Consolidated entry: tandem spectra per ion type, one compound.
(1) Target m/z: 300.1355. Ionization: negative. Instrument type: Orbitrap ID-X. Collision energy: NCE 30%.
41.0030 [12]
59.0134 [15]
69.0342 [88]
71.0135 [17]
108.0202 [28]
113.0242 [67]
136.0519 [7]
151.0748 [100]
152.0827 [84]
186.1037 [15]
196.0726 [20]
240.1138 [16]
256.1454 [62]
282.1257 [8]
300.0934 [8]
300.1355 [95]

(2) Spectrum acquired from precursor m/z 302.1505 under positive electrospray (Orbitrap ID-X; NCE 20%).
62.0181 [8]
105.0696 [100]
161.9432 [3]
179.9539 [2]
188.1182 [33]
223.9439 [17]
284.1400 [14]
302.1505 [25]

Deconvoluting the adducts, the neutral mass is 301.1428 from 300.1355 as [M-H]-; 301.1432 from 302.1505 as [M+H]+.
- What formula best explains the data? C16H19N3O3
- Fragmentation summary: from the [M-H]- precursor, 256.1454 C15H18N3O-, 152.0827 C7H10N3O-, 151.0748 C7H9N3O-, 113.0242 C5H5O3-, 69.0342 C4H5O-
- Structure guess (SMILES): C(c1ccccc1C)n1ccc(NC(=O)CCCC(=O)O)n1
